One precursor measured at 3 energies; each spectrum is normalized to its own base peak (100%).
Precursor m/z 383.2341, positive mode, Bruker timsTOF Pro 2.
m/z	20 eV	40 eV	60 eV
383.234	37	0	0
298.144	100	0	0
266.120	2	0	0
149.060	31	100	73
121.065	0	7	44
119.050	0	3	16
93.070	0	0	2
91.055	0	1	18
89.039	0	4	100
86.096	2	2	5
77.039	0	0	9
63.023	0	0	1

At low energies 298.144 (C18H20NO3+) dominates the spectrum; 89.039 (C7H5+) does so at high energies.
adduct: [M+H]+
formula: C23H30N2O3
smiles: COCc1cccc(C(=O)NCC(c2ccccc2OC)N2CCCCC2)c1
